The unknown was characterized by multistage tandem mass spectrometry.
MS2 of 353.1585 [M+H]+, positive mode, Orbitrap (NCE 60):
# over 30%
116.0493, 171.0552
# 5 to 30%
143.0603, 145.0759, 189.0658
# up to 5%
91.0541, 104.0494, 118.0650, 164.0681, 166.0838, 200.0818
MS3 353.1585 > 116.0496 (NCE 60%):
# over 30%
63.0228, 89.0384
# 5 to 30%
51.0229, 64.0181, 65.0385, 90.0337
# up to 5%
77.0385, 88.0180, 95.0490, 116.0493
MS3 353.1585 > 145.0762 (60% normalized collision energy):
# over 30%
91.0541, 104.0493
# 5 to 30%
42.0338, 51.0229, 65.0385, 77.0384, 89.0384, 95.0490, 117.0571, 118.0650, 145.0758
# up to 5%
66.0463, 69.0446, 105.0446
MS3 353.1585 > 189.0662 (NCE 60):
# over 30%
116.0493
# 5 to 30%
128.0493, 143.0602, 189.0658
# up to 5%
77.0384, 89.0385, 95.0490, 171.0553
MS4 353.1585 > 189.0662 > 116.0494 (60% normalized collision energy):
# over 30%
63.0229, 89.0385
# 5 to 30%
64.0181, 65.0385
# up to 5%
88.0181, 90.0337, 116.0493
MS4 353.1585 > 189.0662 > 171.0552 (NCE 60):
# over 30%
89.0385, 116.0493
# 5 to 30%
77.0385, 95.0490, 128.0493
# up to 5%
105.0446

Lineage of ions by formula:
C17H20F3N4O+ -(C8H11F3N2O)-> C9H9N2+
1. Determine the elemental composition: C17H19F3N4O
2. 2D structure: O=C(NCC1CCN(CC(F)(F)F)C1)c1cncn1-c1ccccc1
